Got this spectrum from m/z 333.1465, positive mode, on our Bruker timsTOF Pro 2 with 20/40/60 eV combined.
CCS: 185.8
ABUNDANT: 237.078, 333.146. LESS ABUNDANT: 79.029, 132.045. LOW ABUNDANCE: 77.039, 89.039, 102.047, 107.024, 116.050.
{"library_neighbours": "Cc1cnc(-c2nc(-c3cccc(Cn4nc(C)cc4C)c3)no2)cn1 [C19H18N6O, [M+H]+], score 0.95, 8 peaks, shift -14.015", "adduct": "[M+H]+", "formula": "C18H16N6O", "smiles": "c1cnc(-c2nc(-c3cccc(Cn4nc(C)cc4C)c3)no2)cn1", "name": "2-(3-{3-[(3,5-dimethyl-1H-pyrazol-1-yl)methyl]phenyl}-1,2,4-oxadiazol-5-yl)pyrazine"}
